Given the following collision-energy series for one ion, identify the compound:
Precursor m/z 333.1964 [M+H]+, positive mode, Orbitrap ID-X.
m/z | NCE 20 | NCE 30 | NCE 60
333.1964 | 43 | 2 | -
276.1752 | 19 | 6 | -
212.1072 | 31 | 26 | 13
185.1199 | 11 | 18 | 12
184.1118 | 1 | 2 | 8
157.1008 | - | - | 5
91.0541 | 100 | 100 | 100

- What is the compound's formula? C22H24N2O
- Structure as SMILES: CN(Cc1ccccc1)C(=O)c1cc(-c2ccc(C)c(C)c2)[nH]c1C
